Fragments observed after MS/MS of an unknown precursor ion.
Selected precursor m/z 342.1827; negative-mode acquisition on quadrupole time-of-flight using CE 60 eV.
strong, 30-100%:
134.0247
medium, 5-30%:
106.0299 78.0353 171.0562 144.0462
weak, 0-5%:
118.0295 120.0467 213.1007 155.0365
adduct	[M-H]-
neutral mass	343.1896
precursor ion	C19H24N3O3-
fragments	144.0462 C9H6NO-, 134.0247 C7H4NO2-, 118.0295 C7H4NO-, 106.0299 C6H4NO-, 78.0353 C5H4N-
formula	C19H25N3O3
rdbe	9
groups	amide, benzene ring, pyrazole
smiles	c1cc(NC(=O)c2cc(C(C)C)nn2C)ccc1OCC1CCOC1
name	1-methyl-N-{4-[(oxolan-3-yl)methoxy]phenyl}-3-(propan-2-yl)-1H-pyrazole-5-carboxamide
